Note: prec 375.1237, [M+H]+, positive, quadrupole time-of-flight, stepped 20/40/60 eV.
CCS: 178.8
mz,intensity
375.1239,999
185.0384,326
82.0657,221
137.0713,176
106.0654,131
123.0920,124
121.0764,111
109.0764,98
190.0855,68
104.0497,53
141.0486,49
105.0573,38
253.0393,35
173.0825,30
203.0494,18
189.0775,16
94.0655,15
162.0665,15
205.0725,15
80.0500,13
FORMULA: C16H18N6O3S
FRAGMENTS: 253.0393 C9H9N4O3S+, 141.0486 C6H9N2S+, 123.0920 C7H11N2+, 121.0764 C7H9N2+, 109.0764 C6H9N2+, 106.0654 C7H8N+, 105.0573 C7H7N+, 104.0497 C7H6N+
SMILES: Cc1c(NS(=O)(=O)c2cn3c(n2)CCCC3)cccc1-n1cn[nH]c1=O
